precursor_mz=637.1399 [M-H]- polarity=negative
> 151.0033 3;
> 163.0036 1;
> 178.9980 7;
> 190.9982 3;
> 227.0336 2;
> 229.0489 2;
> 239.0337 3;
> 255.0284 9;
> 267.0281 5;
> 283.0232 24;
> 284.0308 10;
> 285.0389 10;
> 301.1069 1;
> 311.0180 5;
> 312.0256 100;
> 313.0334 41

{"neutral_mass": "638.1483", "formula": "C28H30O17", "fragments": "313.0334 C16H9O7-; 312.0256 C16H8O7-; 311.0180 C16H7O7-; 285.0389 C15H9O6-; 284.0308 C15H8O6-; 283.0232 C15H7O6-; 267.0281 C15H7O5-; 255.0284 C14H7O5-", "diagnostic_ions": "151.0033 = flavonoid A-ring RDA ion (1,3A-)", "rdbe": "14", "class": "Phenylpropanoids and polyketides > Flavonoids > Flavonoid glycosides", "smiles": "O=c1c(OC2OC(CO)C(O)C(O)C2OC2OC(CO)C(O)C(O)C2O)c(-c2ccc(O)cc2)oc2cc3c(c(O)c12)OCO3", "instrument": "Orbitrap ID-X", "collision_energy": "NCE 45%"}
